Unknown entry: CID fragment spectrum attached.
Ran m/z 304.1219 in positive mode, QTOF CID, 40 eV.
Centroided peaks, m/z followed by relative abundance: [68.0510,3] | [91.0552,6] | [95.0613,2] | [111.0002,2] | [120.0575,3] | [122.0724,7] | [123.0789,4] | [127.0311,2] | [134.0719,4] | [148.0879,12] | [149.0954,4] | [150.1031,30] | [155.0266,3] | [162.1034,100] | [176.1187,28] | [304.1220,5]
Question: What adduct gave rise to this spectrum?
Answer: [M+H]+
Question: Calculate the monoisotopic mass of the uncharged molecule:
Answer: 303.1138
Question: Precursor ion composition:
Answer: C16H19ClN3O+
Question: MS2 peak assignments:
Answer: 176.1187 C10H14N3+; 162.1034 C9H12N3+; 150.1031 C8H12N3+; 134.0719 C7H8N3+; 91.0552 C7H7+
Question: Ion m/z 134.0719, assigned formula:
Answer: C7H8N3+
Question: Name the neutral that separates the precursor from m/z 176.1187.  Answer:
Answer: C6H5ClO
Question: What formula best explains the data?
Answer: C16H18ClN3O
Question: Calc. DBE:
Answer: 9
Question: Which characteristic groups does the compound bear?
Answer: benzene ring; aryl chloride
Question: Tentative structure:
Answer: Clc1ccccc1OCCn1nc(C2CC2)nc1C1CC1
